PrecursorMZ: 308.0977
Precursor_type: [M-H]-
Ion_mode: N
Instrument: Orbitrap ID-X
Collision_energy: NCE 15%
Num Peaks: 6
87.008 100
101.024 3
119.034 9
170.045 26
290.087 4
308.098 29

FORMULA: C11H19NO9
PRECURSOR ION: C11H18NO9-
CLASS: Organic oxygen compounds > Organooxygen compounds > Carbohydrates and carbohydrate conjugates
SMILES: CC(=O)NC1C(O)CC(O)(C(=O)O)OC1C(O)C(O)CO
NAME: N-acetylneuraminic acid
MAIN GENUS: Homo
